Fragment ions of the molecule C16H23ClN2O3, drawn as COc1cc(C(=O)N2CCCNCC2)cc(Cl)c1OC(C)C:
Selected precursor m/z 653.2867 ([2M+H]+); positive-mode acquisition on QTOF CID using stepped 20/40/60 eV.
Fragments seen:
{"mass_to_charge": [227.046, 327.146, 185.001, 207.126],
 "ab": [100, 76, 28, 6],
 "assignment": ["", "C16H24ClN2O3+", "C8H6ClO3+", ""]}
